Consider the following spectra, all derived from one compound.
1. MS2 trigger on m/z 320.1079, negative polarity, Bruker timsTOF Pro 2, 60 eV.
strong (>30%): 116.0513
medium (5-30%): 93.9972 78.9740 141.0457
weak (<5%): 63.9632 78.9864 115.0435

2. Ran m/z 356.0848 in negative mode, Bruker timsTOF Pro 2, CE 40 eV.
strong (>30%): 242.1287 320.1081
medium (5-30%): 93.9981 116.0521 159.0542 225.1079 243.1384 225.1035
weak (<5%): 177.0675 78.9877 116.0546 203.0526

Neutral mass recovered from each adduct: 321.1152 from 320.1079 as [M-H]-, 321.1154 from 356.0848 as [M+Cl]-.
1. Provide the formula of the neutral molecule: C15H19N3O3S
2. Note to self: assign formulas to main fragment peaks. from the [M+Cl]- precursor, 320.1081 C15H18N3O3S-; 243.1384 C14H17N3O-; 242.1287 C14H16N3O-; 116.0521 C8H6N-; 93.9981 CH4NO2S-
3. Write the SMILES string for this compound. CS(=O)(=O)N1CCCC(NC(=O)c2cc3ccccc3[nH]2)C1
4. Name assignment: N-(1-methanesulfonylpiperidin-3-yl)-1H-indole-2-carboxamide
